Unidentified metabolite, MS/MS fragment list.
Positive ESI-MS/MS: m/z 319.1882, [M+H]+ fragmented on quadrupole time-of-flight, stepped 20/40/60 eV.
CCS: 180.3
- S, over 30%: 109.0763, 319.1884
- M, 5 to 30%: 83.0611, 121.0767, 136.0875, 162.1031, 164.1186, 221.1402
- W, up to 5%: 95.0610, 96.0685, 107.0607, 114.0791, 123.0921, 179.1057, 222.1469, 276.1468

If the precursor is [M+H]+, then M = 319.1882 - 1.0073 = 318.1809 Da.
My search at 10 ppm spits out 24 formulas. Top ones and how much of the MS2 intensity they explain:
C15H22N6O2 +1.6 ppm, 93%
C12H23FN6O3 -2.0 ppm, 75%
C13H21F3N6 +9.3 ppm, 83%
C10H20F2N10 -9.8 ppm, 83%
Fragment-based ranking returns C15H22N6O2; error = +1.6 ppm, RDBE = 8.
Interpreting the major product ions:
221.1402 C11H17N4O+, loss of C4H6N2O
164.1186 C9H14N3+, loss of C6H9N3O2
162.1031 C9H12N3+, loss of C6H11N3O2
136.0875 C7H10N3+, loss of C8H13N3O2
121.0767 C7H9N2+, loss of C8H14N4O2
109.0763 C6H9N2+, loss of C9H14N4O2
83.0611 C4H7N2+, loss of C11H16N4O2
Explained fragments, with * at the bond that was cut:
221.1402 *CC(=O)NC1CN(C)CC1c1cncn1C
164.1186 *C1CN(C)CC1c1cncn1C
162.1031 *C1CN(C)CC1c1cncn1C
136.0875 *C(CN(*)C)c1cncn1C
The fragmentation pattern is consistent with CN1CC(NC(=O)COc2cnn(C)c2)C(c2cncn2C)C1, formula C15H22N6O2.
